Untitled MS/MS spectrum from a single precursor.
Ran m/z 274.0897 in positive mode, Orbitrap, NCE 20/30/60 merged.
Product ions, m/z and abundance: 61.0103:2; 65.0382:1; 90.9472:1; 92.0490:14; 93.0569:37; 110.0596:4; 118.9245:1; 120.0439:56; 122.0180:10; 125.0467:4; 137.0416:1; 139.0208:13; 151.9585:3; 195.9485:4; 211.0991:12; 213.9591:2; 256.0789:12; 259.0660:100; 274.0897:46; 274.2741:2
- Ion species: [M+H]+
- What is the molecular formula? C15H15NO2S
- Inferred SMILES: Cc1ccc(C(=O)Cc2ccc([S+](C)[O-])cc2)cn1
